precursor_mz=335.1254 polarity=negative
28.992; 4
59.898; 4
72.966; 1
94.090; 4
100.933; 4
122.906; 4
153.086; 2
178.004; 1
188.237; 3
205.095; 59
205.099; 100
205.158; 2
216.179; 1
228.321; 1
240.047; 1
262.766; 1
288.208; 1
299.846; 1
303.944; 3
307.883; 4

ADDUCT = [M-H]-
NEUTRAL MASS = 336.1321
FORMULA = C16H20N2O6
SMILES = COCC(=O)N1CCc2c(NC(=O)C(C)(OC)C(=O)O)cccc21
INSTRUMENT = Bruker timsTOF Pro 2
COLLISION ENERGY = 40 eV
CCS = 264.7
